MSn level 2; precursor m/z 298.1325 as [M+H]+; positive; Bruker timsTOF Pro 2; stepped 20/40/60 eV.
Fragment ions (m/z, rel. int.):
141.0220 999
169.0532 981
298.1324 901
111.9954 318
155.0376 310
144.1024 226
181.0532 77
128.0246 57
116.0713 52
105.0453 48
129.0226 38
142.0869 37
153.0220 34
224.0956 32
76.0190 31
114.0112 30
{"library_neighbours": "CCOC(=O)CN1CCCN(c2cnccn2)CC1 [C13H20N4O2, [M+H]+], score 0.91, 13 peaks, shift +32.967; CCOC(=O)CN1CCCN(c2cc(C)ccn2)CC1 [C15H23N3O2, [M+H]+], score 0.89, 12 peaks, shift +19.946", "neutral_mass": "297.1244", "formula": "C14H20ClN3O2", "fragments": "181.0532 C9H10ClN2+, 169.0532 C8H10ClN2+, 155.0376 C7H8ClN2+, 144.1024 C7H14NO2+, 141.0220 C6H6ClN2+, 116.0713 C5H10NO2+, 111.9954 C5H3ClN+, 105.0453 C6H5N2+", "groups": "ester; tertiary amine; pyridine; aryl chloride", "smiles": "CCOC(=O)CN1CCCN(c2ncccc2Cl)CC1"}
